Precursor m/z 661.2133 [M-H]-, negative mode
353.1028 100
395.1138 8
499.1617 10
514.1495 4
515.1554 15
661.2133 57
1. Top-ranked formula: C32H38O15
2. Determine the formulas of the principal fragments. 515.1554 C26H27O11-; 514.1495 C26H26O11-; 499.1617 C26H27O10-; 395.1138 C22H19O7-; 353.1028 C20H17O6-
3. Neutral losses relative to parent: C6H10O4 (an anhydro-deoxyhexose) to 515.1554, C6H10O5 (an anhydrohexose) to 499.1617
4. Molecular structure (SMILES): C1(O)C(O)C(C)OC(Oc2c(-c3ccc(O)cc3)oc3c(CC=C(C)C)c(OC4OC(CO)C(O)C(O)C4O)cc(O)c3c2=O)C1O
5. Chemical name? Epimedoside A
6. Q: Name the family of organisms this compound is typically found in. Berberidaceae
7. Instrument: Orbitrap ID-X
8. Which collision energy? NCE 20
